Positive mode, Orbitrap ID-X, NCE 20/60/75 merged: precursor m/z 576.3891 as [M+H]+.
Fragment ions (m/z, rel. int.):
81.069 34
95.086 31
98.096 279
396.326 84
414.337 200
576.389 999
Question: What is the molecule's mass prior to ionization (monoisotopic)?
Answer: 575.3822
Question: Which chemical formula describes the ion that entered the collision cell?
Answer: C33H54NO7+
Question: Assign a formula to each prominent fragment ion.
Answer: 414.337 C27H44NO2+, 396.326 C27H42NO+, 98.096 C6H12N+, 95.086 C7H11+, 81.069 C6H9+
Question: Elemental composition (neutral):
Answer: C33H53NO7
Question: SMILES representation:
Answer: CC1CCC2C(C)C3CCC4C(CC5C4CC(=O)C4CCC(OC6OC(CO)C(O)C(O)C6O)CC45C)C3CN2C1
Question: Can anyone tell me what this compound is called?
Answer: 6-oxocevan-2-yl hexopyranoside
